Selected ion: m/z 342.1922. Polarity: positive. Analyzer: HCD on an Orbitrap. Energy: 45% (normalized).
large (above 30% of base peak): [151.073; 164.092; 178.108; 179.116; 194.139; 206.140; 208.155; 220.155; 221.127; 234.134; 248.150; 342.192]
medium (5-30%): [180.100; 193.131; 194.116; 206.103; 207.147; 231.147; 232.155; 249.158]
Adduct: [M+H]+
Formula: C18H23N5O2
Fragments: 248.150 C12H18N5O+; 234.134 C11H16N5O+; 221.127 C10H15N5O+; 220.155 C11H18N5+; 206.140 C10H16N5+; 194.139 C9H16N5+; 179.116 C8H13N5+; 178.108 C8H12N5+
Smiles: c1ccc(OCC(=O)Nc2cnc(N3CCCC3)nc2N(C)C)cc1
